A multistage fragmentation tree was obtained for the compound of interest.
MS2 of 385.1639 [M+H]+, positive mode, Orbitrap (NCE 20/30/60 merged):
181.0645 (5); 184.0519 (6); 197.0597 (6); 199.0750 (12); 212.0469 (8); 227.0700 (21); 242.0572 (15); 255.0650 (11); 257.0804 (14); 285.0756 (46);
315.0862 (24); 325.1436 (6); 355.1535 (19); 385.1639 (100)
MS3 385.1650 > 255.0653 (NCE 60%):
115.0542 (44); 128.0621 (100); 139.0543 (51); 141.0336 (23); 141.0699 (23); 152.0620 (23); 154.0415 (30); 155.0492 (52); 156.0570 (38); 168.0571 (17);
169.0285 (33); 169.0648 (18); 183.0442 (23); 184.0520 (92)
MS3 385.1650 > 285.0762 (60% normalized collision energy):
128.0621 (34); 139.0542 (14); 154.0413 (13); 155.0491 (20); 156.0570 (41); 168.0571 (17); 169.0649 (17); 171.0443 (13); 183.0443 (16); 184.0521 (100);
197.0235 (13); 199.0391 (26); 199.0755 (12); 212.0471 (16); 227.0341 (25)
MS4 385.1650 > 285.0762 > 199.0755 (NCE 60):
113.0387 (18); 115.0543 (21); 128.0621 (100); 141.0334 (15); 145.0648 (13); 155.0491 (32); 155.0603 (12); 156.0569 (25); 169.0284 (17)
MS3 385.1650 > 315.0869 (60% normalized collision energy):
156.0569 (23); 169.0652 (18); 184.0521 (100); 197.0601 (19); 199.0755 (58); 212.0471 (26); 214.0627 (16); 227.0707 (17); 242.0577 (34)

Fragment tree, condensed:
C22H25O6+ -(C7H14O2)-> C15H11O4+
C22H25O6+ -(C6H12O)-> C16H13O5+ -(C3H2O3)-> C13H11O2+
C22H25O6+ -(C5H10)-> C17H15O6+
Predicted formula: C22H24O6. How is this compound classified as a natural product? Shikimates and Phenylpropanoids; Lignans; Dibenzocyclooctadienes lignans. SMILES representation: COc1c2c(cc3c1-c1c(cc4c(c1OC)OCO4)CC(C)C(C)C3)OCO2. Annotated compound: Schizandrin C.
